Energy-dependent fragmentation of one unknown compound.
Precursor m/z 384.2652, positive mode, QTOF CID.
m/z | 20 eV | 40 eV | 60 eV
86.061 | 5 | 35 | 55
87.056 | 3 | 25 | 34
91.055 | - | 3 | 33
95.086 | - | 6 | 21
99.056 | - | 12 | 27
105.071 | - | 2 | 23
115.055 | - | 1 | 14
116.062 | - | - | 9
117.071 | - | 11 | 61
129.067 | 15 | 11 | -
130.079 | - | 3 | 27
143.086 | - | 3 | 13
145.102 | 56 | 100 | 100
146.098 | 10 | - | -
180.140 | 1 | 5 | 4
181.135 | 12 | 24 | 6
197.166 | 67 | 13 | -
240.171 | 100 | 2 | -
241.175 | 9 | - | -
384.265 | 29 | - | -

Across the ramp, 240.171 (C12H22N3O2+) is the base peak at the low end and 145.102 (C11H13+) at the high end.
Q: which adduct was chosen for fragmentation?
[M+H]+
Which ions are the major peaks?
240.171 C12H22N3O2+; 197.166 C11H21N2O+; 181.135 C10H17N2O+; 146.098 C10H12N+; 145.102 C11H13+; 143.086 C11H11+; 130.079 C10H10+; 129.067 C5H9N2O2+
What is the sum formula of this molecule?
C23H33N3O2
Resolved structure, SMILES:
CC(=O)N1CCN(C(=O)NC2CC(C)(C)c3ccccc32)CC12CCCCC2
